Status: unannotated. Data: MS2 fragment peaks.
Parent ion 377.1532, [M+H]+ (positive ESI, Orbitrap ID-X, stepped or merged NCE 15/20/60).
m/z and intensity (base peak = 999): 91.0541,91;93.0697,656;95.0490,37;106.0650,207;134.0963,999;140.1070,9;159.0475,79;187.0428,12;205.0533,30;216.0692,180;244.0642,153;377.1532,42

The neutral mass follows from [M+H]+ as 377.1532 - 1.0073 = 376.1459 Da.
Mass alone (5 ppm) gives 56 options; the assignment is C19H24N2O4S, error +0.7 ppm, RDBE 9.
The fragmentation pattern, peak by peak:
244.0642 C10H14NO4S+, loss of C9H11N
216.0692 C9H14NO3S+, loss of C10H11NO
159.0475 C7H11O2S+, loss of C12H14N2O2
134.0963 C9H12N+, loss of C10H13NO4S
106.0650 C7H8N+, loss of C12H17NO4S
95.0490 C6H7O+, loss of C13H18N2O3S
93.0697 C7H9+, loss of C12H16N2O4S
91.0541 C7H7+, loss of C12H18N2O4S; benzyl/tropylium
Fragmentation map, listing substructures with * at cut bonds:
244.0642 *C(=O)CNC(=O)C1CC12CCS(=O)(=O)CC2
216.0692 *CNC(=O)C1CC12CCS(=O)(=O)CC2
159.0475 *C1CC12CCS(=O)(=O)CC2
134.0963 *N1CCCc2ccccc21
So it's S1(=O)(=O)CCC2(CC1)CC2C(=O)NCC(=O)N1CCCc2ccccc21, which fits C19H24N2O4S.
